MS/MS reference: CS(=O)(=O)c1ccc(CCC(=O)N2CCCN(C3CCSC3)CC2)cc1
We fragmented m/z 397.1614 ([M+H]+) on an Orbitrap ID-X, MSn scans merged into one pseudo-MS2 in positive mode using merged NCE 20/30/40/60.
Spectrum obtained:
MZ         height
---------------------
397.1611   1.00
87.0260    0.92
311.1425   0.33
268.1003   0.17
44.9792    0.12
319.0673   0.10
101.1071   0.10
85.0103    0.06
